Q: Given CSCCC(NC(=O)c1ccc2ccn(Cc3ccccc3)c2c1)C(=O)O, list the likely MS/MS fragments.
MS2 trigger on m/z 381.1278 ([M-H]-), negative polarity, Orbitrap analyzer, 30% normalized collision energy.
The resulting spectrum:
peak(381.1256, 14)  peak(337.1358, 16)  peak(333.1224, 22)  peak(289.1327, 30)  peak(275.1170, 22)  peak(259.0891, 8)  peak(211.0860, 7)  peak(46.9955, 100)
